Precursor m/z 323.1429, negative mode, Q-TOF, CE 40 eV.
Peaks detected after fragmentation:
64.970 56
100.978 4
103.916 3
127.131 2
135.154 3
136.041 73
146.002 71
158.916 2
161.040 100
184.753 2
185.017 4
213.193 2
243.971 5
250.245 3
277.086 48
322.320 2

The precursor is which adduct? [M-H]-. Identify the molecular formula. C16H24N2O3S. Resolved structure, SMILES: CCCCS(=O)(=O)NC1CCCN(C(=O)c2ccccc2)C1. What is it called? N-(1-benzoylpiperidin-3-yl)butane-1-sulfonamide.
